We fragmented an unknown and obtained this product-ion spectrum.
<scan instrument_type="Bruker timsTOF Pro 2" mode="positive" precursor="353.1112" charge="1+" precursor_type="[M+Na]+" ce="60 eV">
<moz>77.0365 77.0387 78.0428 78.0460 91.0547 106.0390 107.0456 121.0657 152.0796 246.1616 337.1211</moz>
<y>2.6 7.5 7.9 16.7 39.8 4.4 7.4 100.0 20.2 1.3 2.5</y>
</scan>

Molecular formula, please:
C17H18N2O5
Top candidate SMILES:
c1cc(C(=O)OC)cnc1C(=O)NCc1ccc(OC)cc1OC
